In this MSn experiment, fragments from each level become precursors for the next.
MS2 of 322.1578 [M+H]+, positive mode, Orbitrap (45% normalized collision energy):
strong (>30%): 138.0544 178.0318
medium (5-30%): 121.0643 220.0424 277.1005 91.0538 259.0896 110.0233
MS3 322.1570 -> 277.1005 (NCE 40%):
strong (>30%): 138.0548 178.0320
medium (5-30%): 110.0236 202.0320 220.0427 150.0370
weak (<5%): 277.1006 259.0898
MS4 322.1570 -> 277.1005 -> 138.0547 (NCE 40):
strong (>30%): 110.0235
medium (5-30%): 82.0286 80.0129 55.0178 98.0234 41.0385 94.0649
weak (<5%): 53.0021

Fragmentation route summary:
C16H24N3O2S+ -(C2H7N)-> C14H17N2O2S+ -(C7H9NS)-> C7H8NO2+
Candidate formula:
C16H23N3O2S
Structure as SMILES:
Cc1ccc2c(c1)NC(=O)C(CC(=O)NCCCN(C)C)S2
